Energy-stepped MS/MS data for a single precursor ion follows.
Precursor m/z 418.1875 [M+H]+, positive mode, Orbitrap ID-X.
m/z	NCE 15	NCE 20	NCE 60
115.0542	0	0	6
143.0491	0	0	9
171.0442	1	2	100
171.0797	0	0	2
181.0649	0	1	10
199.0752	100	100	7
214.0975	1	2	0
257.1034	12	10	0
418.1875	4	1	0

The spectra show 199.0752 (C13H11O2+) as the strongest signal at low energy, with 171.0442 (C11H7O2+) taking its place at high energy.
Question: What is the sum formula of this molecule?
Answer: C23H23N5O3
Question: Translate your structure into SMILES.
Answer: CCOc1ccc2ccccc2c1C(=O)Nc1cc(C)nn1-c1nc(=O)cc(CC)[nH]1
